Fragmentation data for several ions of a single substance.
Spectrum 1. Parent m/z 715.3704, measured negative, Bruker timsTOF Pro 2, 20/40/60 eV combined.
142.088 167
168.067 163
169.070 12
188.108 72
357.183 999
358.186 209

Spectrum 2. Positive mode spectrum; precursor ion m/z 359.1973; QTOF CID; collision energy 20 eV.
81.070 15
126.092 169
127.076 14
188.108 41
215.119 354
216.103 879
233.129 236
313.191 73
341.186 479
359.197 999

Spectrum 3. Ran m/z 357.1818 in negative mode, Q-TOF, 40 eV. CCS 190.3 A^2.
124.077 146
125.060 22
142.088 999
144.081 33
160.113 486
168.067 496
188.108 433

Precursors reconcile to 358.1888 from 715.3704 as [2M-H]-; 358.1900 from 359.1973 as [M+H]+; 358.1891 from 357.1818 as [M-H]-.
Question: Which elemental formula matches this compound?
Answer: C20H26N2O4
Question: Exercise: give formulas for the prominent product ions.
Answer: from the [M-H]- precursor, 188.108 C12H14NO-; 168.067 C8H10NO3-; 160.113 C11H14N-; 142.088 C7H12NO2-; 124.077 C7H10NO-
Question: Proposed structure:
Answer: Cc1ccc(N2CCC(C(=O)NC3CCC(C(=O)O)CC3)C2=O)cc1C
